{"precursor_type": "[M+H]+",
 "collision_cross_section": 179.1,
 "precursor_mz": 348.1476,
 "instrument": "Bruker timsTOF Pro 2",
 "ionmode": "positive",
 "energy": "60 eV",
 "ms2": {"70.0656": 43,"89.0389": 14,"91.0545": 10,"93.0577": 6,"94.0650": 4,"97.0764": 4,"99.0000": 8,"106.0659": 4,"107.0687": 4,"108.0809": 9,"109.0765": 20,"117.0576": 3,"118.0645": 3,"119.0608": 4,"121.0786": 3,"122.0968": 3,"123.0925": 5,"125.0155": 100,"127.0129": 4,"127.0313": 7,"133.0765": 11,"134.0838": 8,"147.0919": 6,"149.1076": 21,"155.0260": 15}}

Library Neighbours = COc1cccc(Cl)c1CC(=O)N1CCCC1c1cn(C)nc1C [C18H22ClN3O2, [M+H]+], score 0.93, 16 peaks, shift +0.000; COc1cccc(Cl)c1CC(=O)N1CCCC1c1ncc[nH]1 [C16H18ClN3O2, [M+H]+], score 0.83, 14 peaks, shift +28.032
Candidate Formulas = C18H22ClN3O2 (+0.8 ppm), C15H23ClFN3O3 (-2.5 ppm), C15H22FNO7 (+6.6 ppm), C11H25NO11 (-7.0 ppm); 64 CHNOPSFCl formulas within 10 ppm
Formula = C18H22ClN3O2
Smiles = O=C(Cc1c(Cl)cccc1OC)N1CCCC1c1cnn(C)c1C
